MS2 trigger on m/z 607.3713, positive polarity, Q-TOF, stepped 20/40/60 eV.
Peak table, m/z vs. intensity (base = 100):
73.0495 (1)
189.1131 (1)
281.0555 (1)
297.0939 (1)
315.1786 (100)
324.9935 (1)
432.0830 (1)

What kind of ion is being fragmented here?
[2M+Na]+
What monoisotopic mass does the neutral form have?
292.1899
Elemental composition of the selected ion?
C30H48N8NaO4+
Major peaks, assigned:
315.1786 C15H24N4NaO2+
Which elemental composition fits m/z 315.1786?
C15H24N4NaO2+
Formula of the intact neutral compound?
C15H24N4O2
Total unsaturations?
6
Moieties:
amide, lactam, pyrazole
Structure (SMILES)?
Cc1cc(C)n(CC(C)CNC(=O)C2CCC(=O)NC2)n1
